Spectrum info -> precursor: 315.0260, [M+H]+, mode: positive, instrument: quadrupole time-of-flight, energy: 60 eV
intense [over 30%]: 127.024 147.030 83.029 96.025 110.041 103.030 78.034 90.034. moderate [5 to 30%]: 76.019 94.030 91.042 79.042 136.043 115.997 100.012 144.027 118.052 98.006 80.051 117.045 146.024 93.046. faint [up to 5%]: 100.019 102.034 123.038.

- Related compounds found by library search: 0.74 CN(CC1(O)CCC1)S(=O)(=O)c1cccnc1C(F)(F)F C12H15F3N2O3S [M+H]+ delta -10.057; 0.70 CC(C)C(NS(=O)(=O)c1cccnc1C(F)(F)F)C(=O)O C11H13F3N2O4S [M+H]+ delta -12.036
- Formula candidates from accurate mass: C9H15ClF4OS2 (-0.6 ppm), C9H9F3N2O5S (+0.9 ppm), C8H12F5O3PS (+7.1 ppm), C9H16Cl2F3O2P (-9.5 ppm); 98 CHNOPSFCl formulas within 10 ppm
- What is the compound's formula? C9H9F3N2O5S
- Peak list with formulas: 98.006 C4H4NS+, 78.034 C5H4N+, 76.019 C5H2N+
- rdbe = 5
- Identify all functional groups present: carboxylic acid, alcohol, sulfonamide, pyridine, trifluoromethyl
- Candidate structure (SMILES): O=C(O)C(O)CNS(=O)(=O)c1cccnc1C(F)(F)F
- What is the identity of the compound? (2S)-2-hydroxy-3-[2-(trifluoromethyl)pyridine-3-sulfonamido]propanoic acid
